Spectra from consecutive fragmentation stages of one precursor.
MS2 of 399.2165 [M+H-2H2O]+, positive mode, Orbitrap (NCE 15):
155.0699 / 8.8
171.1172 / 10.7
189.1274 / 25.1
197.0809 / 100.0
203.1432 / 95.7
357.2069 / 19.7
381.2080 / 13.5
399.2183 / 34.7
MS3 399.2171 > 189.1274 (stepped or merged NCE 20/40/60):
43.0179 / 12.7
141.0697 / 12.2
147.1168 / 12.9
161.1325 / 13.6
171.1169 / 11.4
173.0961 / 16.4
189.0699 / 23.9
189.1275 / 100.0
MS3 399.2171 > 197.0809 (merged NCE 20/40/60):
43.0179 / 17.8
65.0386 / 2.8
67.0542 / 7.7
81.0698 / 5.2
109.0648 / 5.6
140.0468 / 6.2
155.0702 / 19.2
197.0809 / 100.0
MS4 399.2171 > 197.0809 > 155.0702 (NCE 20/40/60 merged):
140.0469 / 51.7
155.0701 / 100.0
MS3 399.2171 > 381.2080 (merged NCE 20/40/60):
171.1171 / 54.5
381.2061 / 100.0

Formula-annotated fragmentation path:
C24H31O5+ -(C11H14O4)-> C13H17O+
C24H31O5+ -(C14H18O)-> C10H13O4+ -(C2H2O)-> C8H11O3+
C24H31O5+ -(H2O)-> C24H29O4+
Question: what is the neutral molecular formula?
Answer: C24H34O7
Question: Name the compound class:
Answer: Lipids and lipid-like molecules > Fatty Acyls > Fatty alcohols
Question: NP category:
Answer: Polyketides; Linear polyketides; Open-chain polyketides
Question: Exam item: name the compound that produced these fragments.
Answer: Verrucosidinol
Question: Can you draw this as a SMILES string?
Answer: COc1c(C)c(C(C)(O)C(O)C(C)=CC(C)=CC2(C)OC(C)C3(C)OC23)oc(=O)c1C
Question: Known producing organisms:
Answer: Penicillium aurantiogriseum
